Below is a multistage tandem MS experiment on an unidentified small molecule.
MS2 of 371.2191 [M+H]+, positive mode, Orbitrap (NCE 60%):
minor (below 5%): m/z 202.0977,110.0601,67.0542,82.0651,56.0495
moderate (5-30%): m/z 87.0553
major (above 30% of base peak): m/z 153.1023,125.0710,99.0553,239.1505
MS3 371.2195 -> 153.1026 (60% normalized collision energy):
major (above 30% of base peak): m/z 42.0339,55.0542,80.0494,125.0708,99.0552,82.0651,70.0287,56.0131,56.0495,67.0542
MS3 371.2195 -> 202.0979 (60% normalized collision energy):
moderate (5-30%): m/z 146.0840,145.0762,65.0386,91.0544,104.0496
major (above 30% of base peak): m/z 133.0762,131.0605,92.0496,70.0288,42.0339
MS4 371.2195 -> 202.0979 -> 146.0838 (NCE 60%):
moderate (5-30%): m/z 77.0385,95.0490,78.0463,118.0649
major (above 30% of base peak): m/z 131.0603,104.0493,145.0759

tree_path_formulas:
C19H27N6O2+ -(C11H14N4O)-> C8H13N2O+
C19H27N6O2+ -(C8H15N3O)-> C11H12N3O+ -(C2H2NO)-> C9H10N2+
- what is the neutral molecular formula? C19H26N6O2
- Library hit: N-[2-(2-methyl-1H-1,3-benzodiazol-1-yl)ethyl]-4-(2-oxoimidazolidin-1-yl)piperidine-1-carboxamide
- Tentative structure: Cc1nc2ccccc2n1CCNC(=O)N1CCC(N2CCNC2=O)CC1
